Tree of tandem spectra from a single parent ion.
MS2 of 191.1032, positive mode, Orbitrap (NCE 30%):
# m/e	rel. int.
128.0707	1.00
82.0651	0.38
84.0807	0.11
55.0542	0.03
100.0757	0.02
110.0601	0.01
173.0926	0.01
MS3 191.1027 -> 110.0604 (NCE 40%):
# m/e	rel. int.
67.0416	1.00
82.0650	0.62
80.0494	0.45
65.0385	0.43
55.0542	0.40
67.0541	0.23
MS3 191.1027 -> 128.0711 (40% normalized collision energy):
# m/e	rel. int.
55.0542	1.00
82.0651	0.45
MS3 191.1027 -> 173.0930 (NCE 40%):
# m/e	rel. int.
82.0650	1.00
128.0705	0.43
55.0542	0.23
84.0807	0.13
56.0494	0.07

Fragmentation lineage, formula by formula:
C7H15N2O4+ -(CH7NO3)-> C6H8NO+
C7H15N2O4+ -(CH5NO2)-> C6H10NO2+
C7H15N2O4+ -(H2O)-> C7H13N2O3+
{"adduct": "[M+H]+", "formula": "C7H14N2O4", "np_class": "Amino acids and Peptides / Small peptides", "smiles": "NC(CCCC(N)C(=O)O)C(=O)O", "name": "2,6-Diaminopimelic acid", "main_genus": "Streptomyces"}
